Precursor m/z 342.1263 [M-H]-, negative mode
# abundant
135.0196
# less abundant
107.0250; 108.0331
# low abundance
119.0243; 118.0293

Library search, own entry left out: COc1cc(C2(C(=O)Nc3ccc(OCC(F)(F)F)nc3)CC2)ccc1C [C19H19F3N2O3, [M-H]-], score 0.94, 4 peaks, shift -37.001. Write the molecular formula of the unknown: C18H18FN3O3. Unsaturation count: 11. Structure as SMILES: CN1CC(C(=O)Nc2ccc(=O)n(Cc3cccc(F)c3)c2)CC1=O. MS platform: Bruker timsTOF Pro 2. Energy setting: 60 eV. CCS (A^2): 189.2.
